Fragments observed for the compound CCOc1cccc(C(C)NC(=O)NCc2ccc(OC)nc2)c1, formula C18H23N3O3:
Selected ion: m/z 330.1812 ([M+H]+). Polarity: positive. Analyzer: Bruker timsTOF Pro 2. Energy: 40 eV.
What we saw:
Strong, > 30 %	165.0665 [C8H9N2O2+]
Medium, 5–30 %	121.0653 [C8H9O+], 122.0605 [C7H8NO+], 133.0401 [C7H5N2O+], 149.0965 [C10H13O+]
Weak, ≤ 5 %	93.0704 [C7H9+], 108.0449 [C6H6NO+], 110.0606 [C6H8NO+], 139.0870 [C7H11N2O+], 150.0429 [C7H6N2O2+]
Collision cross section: 173.7
